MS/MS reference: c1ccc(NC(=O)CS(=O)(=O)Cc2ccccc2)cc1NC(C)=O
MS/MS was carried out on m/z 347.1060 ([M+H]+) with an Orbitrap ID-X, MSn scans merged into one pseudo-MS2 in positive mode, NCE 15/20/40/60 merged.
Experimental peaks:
strong (>30%): 91.0542 [C7H7+]
medium (5-30%): 65.0385 92.0494 [C6H6N+] 109.0761 [C6H9N2+] 121.0760 [C7H9N2+] 151.0865 [C8H11N2O+] 241.1336 283.1443 347.1059 [C17H19N2O4S+]
weak (<5%): 110.0601 163.0866 [C9H11N2O+] 199.1229 205.0971 265.1335 305.0955 [C15H17N2O3S+]
